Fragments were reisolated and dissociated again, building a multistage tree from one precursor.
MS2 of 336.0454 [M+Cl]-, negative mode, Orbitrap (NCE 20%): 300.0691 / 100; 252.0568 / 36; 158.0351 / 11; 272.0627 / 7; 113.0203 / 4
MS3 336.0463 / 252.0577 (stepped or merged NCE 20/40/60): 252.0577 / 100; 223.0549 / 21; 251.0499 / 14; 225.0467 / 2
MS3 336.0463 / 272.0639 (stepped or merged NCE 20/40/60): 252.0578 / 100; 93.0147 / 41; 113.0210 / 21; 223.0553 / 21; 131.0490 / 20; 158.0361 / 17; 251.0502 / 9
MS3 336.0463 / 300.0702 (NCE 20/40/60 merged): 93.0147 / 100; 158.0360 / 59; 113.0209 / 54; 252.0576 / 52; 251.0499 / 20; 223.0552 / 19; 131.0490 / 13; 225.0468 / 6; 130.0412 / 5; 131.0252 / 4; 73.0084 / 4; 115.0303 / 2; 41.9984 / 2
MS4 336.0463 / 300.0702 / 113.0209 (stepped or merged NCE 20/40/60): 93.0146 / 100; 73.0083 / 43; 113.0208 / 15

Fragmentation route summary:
C14H9ClF2N5O-, minus ClH gives C14H8F2N5O-, minus C8H5N5O gives C6H3F2-
Formula	C14H9F2N5O
Smiles	c1cc(C(=O)Nc2ccc(-n3cnnn3)cc2)c(F)cc1F
